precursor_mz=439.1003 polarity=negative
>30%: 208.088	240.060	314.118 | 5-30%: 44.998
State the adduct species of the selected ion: [M+Cl]-. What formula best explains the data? C22H20N4O2S. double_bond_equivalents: 15. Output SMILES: COc1ccc(NC(=O)CSc2cc(C)nc3c(-c4ccccc4)cnn23)cc1. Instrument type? Orbitrap ID-X. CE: NCE 60%.
